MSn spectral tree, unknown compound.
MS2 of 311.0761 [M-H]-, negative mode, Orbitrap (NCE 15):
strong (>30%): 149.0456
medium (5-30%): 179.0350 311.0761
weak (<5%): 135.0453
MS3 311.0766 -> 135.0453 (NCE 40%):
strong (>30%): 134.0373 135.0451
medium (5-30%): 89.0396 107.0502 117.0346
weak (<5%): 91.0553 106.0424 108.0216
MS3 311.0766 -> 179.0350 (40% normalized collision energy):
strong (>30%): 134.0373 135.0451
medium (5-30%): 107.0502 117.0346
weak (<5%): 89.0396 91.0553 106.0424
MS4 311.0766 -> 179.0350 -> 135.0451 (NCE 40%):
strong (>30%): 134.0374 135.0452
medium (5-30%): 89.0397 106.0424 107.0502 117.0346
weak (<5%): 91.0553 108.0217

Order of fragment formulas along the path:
C14H15O8- -(C6H8O6)-> C8H7O2-
C14H15O8- -(C5H8O4)-> C9H7O4- -(CO2)-> C8H7O2-
Formula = C14H16O8
Np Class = Shikimates and Phenylpropanoids; Phenylpropanoids (C6-C3); Cinnamic acids and derivatives
Smiles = CC(OC(=O)C=Cc1ccc(O)c(O)c1)(C(=O)O)C(O)CO
Name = (2S,3S)-2-[(E)-3-(3,4-dihydroxyphenyl)prop-2-enoyl]oxy-3,4-dihydroxy-2-methylbutanoic acid
Reported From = Bidens pilosa
